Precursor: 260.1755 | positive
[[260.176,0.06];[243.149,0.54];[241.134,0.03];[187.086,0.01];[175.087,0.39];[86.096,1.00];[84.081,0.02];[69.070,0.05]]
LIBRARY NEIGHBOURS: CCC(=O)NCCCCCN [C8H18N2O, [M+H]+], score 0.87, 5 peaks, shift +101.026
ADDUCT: [M+H]+
CANDIDATE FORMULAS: C15H21N3O (-0.9 ppm), C10H21F4N3 (+4.1 ppm)
FORMULA: C15H21N3O
PRECURSOR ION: C15H22N3O+
CLASS: Organoheterocyclic compounds > Quinolines and derivatives > Aminoquinolines and derivatives
GROUPS: methoxy; primary amine; aniline nitrogen; benzene ring; pyridine
SMILES: COc1cc(NC(C)CCCN)c2ncccc2c1
NAME: Primaquine
INSTRUMENT: Orbitrap ID-X
COLLISION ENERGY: NCE 20%
